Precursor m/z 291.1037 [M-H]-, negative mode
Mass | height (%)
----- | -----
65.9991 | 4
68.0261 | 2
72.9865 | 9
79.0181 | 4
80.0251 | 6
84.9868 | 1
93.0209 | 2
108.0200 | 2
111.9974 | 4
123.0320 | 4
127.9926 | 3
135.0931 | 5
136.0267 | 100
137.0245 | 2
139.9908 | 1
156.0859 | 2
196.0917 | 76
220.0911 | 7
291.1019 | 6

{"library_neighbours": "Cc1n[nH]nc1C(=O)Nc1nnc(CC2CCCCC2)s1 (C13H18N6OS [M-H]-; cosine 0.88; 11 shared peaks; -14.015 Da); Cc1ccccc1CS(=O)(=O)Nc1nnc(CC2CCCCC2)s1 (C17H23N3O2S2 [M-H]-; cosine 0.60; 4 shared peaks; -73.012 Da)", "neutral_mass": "292.1106", "formula": "C12H16N6OS", "rdbe": "8", "smiles": "n1n[nH]cc1C(=O)Nc1nnc(CC2CCCCC2)s1", "instrument": "Bruker timsTOF Pro 2", "collision_energy": "40 eV", "ccs": "174.5"}
